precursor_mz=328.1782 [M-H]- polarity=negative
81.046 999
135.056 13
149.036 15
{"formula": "C17H23N5O2", "smiles": "Cc1cnn(C2CCCN(C(=O)Nc3c(C)noc3C3CC3)C2)c1", "instrument": "Bruker timsTOF Pro 2", "collision_energy": "60 eV", "ccs": "182.3"}
